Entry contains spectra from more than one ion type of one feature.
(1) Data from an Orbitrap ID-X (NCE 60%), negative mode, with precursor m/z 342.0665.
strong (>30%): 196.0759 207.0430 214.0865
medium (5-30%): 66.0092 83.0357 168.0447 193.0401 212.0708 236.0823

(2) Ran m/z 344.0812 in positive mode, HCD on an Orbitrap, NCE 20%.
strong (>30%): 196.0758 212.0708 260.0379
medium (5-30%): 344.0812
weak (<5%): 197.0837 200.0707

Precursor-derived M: 343.0738 from 342.0665 as [M-H]-; 343.0739 from 344.0812 as [M+H]+.
Q: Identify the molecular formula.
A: C15H13N5O3S
Q: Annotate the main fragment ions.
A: from the [M+H]+ precursor, 260.0379 C13H10NO3S+; 197.0837 C13H11NO+; 196.0758 C13H10NO+
Q: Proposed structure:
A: CCN1C(=O)c2cccc3c(S(=O)(=O)Nc4ncn[nH]4)ccc1c23
Q: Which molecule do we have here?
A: 1-ethyl-2-oxo-N-(1H-1,2,4-triazol-3-yl)-1,2-dihydrobenzo[cd]indole-6-sulfonamide
